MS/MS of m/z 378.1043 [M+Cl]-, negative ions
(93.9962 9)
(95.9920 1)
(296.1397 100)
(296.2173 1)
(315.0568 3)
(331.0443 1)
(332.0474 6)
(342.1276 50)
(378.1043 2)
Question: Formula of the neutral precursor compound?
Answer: C18H21N3O2S
Question: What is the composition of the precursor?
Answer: C18H21ClN3O2S-
Question: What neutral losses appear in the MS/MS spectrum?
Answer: ClH (hydrogen chloride) to 342.1276
Question: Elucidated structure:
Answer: c1(C)cccc2cc(C(=O)N3CSCC3C(=O)NCC3CC3)[nH]c12
Question: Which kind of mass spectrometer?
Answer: Orbitrap ID-X
Question: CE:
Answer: NCE 15%
